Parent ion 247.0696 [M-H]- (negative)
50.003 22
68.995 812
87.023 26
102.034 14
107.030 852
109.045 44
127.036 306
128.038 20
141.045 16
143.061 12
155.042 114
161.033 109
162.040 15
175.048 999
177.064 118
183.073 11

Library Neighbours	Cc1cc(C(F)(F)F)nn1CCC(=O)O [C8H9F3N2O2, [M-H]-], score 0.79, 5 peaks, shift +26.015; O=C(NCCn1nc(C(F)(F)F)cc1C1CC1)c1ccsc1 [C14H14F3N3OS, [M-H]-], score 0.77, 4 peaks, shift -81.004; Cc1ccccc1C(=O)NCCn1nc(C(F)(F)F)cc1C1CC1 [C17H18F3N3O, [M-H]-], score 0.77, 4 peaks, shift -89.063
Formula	C10H11F3N2O2
Smiles	C(F)(F)(F)c1cc(C2CC2)n(C(C)C(=O)O)n1
Instrument	Orbitrap ID-X
Collision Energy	NCE 60%
